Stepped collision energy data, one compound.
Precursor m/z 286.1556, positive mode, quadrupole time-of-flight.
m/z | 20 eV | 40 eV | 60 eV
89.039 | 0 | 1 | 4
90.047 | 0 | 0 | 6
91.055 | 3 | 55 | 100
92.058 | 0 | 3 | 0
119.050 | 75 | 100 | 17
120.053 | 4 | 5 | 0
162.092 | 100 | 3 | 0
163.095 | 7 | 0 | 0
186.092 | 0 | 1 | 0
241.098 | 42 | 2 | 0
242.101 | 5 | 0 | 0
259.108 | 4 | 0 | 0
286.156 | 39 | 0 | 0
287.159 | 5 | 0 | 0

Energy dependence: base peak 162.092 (C10H12NO+) at low CE -> 91.055 (C7H7+) at high CE.
Question: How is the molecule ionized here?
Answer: [M+H]+
Question: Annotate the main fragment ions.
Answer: 241.098 C14H13N2O2+; 162.092 C10H12NO+; 119.050 C8H7O+; 91.055 C7H7+
Question: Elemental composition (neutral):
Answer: C16H19N3O2
Question: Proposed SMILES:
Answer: Cc1ncn(Cc2cccc(C(=O)N(C)C)c2)c(=O)c1C
